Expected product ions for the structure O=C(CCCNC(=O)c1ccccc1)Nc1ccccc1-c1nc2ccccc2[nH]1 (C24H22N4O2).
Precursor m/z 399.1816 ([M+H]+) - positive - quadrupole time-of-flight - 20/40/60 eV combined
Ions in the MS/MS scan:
210.103, 100 (C13H12N3+)
105.034, 61 (C7H5O+)
399.182, 28 (C24H23N4O2+)
77.039, 20 (C6H5+)
190.087, 2 (C11H12NO2+)
92.049, 2 (C6H6N+)
Ion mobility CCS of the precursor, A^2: 194.5
